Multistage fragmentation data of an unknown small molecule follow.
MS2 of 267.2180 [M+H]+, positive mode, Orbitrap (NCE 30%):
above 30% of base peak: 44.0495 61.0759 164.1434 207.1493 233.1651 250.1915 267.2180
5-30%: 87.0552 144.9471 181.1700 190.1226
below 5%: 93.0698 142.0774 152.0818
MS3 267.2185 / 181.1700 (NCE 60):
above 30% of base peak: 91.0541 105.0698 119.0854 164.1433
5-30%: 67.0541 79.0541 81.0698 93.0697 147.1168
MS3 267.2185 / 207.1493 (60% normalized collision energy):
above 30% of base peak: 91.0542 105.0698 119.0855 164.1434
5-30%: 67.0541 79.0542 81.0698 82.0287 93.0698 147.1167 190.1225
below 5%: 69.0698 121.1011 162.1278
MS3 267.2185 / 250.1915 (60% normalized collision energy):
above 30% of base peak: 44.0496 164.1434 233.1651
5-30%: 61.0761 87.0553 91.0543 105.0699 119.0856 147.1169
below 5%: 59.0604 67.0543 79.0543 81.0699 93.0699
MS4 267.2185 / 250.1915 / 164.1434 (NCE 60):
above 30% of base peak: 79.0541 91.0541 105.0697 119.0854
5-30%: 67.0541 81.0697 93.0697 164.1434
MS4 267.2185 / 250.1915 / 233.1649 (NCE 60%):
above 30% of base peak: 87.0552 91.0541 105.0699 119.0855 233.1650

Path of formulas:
C14H27N4O+, minus C3H6N2O gives C11H21N2+
C14H27N4O+, minus C2H8N2 gives C12H19N2O+
C14H27N4O+, minus H3N gives C14H24N3O+, minus C3H6N2O gives C11H18N+
C14H27N4O+, minus H3N gives C14H24N3O+, minus H3N gives C14H21N2O+
Question: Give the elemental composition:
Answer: C14H26N4O
Question: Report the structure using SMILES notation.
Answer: N(CCN)C(=O)NCC1(N)C2CC3CC(C2)CC1C3
